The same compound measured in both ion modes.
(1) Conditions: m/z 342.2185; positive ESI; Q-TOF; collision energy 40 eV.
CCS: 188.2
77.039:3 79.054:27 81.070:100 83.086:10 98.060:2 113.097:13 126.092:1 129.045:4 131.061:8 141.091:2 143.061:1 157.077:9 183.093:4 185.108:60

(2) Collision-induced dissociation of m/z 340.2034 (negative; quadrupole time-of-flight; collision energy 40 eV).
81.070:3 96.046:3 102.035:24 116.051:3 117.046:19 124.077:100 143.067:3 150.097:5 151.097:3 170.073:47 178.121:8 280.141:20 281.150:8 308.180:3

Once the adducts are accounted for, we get 341.2112 from 342.2185 as [M+H]+; 341.2107 from 340.2034 as [M-H]-.
Based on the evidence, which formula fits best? C20H27N3O2. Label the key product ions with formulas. from the [M+H]+ precursor, 185.108 C12H13N2+, 113.097 C7H13O+, 83.086 C6H11+, 81.070 C6H9+, 79.054 C6H7+. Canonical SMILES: N(C(=O)C1(CCOC)CCC1)C1CCN(c2ccc(C#N)cc2)CC1.
